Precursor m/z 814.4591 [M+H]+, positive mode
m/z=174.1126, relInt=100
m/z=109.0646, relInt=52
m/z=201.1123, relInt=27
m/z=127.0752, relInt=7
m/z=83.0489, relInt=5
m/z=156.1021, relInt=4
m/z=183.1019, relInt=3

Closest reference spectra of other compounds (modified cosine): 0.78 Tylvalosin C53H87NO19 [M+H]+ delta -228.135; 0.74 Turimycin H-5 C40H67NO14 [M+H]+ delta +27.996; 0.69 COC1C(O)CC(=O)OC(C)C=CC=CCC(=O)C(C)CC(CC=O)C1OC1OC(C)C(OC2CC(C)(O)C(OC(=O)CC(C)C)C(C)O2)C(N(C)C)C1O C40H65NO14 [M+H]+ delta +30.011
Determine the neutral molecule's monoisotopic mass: 813.4511
Q: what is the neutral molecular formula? C41H67NO15
Assigned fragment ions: 201.1123 C10H17O4+, 174.1126 C8H16NO3+, 109.0646 C7H9O+
Class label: Organooxygen compounds / Carbohydrates and carbohydrate conjugates
How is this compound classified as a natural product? Polyketides > Macrolides > Erythromycins
Functional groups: ester, lactone, aldehyde, alcohol, methoxy, tertiary amine
In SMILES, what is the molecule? CCC(=O)OC1CC(=O)OC(C)CC=CC=CC(O)C(C)CC(CC=O)C(OC2OC(C)C(OC3CC(C)(O)C(OC(=O)CC)C(C)O3)C(N(C)C)C2O)C1OC
Which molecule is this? Midecamycin
Give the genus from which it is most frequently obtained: Streptomyces
Which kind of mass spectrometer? Orbitrap ID-X
Collision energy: NCE 20
